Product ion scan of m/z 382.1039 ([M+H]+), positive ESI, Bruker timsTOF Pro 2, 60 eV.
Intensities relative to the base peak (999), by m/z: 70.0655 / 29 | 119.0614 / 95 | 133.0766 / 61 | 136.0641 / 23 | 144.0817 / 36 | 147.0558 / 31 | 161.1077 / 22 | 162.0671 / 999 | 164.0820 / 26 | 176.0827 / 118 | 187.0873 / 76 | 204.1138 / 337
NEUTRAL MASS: 381.0959
FORMULA: C17H17F2N3O3S
RDBE: 10
GROUPS: amide, aniline nitrogen, sulfonamide, benzene ring, pyrrolidine, aryl fluoride
NAME: 3-(2,4-difluorobenzenesulfonamido)-4-(pyrrolidin-1-yl)benzamide
SMILES: NC(=O)c1ccc(N2CCCC2)c(NS(=O)(=O)c2ccc(F)cc2F)c1
